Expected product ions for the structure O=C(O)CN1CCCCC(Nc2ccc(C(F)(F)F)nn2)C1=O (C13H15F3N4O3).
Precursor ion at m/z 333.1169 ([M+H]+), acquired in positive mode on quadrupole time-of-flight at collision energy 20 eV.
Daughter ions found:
142.0870 (9), 230.0909 (2), 258.0857 (83), 287.1125 (13), 315.1072 (6), 333.1175 (100)
